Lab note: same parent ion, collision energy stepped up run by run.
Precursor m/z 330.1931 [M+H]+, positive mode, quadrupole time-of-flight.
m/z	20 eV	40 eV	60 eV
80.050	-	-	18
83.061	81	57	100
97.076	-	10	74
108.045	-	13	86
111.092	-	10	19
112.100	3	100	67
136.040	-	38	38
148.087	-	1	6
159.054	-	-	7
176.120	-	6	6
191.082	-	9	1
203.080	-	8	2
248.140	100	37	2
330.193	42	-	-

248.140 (C13H18N3O2+) is most intense at low collision energy but is overtaken by 83.061 (C4H7N2+) at high collision energy.
{"fragments": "248.140 C13H18N3O2+, 136.040 C7H6NO2+, 112.100 C6H12N2+, 111.092 C6H11N2+, 108.045 C6H6NO+, 97.076 C5H9N2+, 83.061 C4H7N2+, 80.050 C5H6N+", "formula": "C17H23N5O2", "smiles": "O=C(c1cc(C)nc(O)c1)N1CCN(CC)C(c2nccn2C)C1"}
